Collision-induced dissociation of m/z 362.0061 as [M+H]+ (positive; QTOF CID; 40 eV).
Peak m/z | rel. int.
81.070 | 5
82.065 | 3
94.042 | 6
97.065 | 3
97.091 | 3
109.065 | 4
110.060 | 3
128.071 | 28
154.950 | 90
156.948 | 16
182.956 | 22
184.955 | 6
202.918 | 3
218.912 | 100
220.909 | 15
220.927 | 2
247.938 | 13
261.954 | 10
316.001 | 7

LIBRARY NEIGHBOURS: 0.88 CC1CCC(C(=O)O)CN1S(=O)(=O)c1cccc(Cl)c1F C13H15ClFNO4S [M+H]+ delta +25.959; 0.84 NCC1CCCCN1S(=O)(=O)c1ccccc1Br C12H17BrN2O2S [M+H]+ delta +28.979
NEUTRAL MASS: 360.9983
FORMULA: C13H16BrNO4S
NEUTRAL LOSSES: CH2O2 (formic acid (or H2O + CO)) to 316.001
GROUPS: carboxylic acid; sulfonamide; benzene ring; piperidine; aryl bromide
SMILES: CC1CCC(C(=O)O)CN1S(=O)(=O)c1ccccc1Br
